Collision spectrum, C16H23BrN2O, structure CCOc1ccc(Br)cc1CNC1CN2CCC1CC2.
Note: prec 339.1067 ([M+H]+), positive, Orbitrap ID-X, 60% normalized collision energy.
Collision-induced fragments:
data = [
    (168.965,100,"C7H6Br+"),
    (134.072,41,"C9H10O+"),
    (212.991,11,"C9H10BrO+"),
    (266.018,9,"C12H13BrNO+"),
    (184.960,9,"C7H6BrO+"),
    (106.077,6,"C8H10+"),
    (57.070,4,"C4H9+"),
    (70.065,3,"C4H8N+"),
    (184.996,3,"C8H10Br+"),
    (68.049,3,"C4H6N+"),
    (161.071,3),
    (90.046,3,"C7H6+"),
    (91.054,2,"C7H7+"),
    (69.033,2),
    (119.049,2,"C8H7O+")
]
